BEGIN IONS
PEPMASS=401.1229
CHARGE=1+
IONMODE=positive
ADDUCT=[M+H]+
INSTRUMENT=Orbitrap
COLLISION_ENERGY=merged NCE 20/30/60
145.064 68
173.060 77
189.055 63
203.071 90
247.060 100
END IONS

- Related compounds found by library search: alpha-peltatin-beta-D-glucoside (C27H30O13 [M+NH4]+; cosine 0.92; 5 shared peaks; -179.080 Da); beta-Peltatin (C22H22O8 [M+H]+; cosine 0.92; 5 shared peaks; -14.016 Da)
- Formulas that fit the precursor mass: C16H25N4O2PS2 (-0.1 ppm), C21H20O8 (-0.5 ppm), C17H31Cl2O2PS (-0.8 ppm), C12H25ClF4N4S2 (+2.7 ppm), C16H23F3O6S (-2.8 ppm); 95 CHNOPSFCl formulas within 5 ppm
- Identify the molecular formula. C21H20O8
- To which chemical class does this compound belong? Lignan lactones
- Tentative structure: COc1cc(C2c3cc4c(c(O)c3CC3COC(=O)C32)OCO4)cc(OC)c1O
- Library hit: 4-hydroxy-9-(4-hydroxy-3,5-dimethoxy-phenyl)-5a,6,8a,9-tetrahydro-5H-isobenzofuro[6,5-f][1,3]benzodioxol-8-one
- Organism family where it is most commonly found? Berberidaceae
